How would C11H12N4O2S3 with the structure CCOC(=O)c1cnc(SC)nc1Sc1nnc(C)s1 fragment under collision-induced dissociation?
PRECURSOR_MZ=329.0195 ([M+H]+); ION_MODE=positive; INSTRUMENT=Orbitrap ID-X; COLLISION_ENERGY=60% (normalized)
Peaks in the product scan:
major (above 30% of base peak) | 58.9949 86.0057 99.0010 120.0192 138.0120 159.0223 166.0071 207.0337 225.0443
moderate (5-30%) | 113.0167 150.9834 155.9809
